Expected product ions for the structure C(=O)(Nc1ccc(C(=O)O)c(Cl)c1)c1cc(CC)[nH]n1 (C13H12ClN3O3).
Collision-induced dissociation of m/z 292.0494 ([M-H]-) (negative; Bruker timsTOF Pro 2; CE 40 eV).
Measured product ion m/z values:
SMALL PEAKS (≤ 5 %) | 65.998,92.014 [C5H2NO-],150.011,157.041,169.998
MID-SIZE PEAKS (5–30 %) | 90.036 [C6H4N-],114.034,134.026 [C7H4NO2-],169.077,170.003 [C7H5ClNO2-]
BIG PEAKS (> 30 %) | 95.061 [C5H7N2-],116.014 [C7H2NO-],126.012 [C6H5ClN-],212.083 [C12H10N3O-]
CCS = 166.1
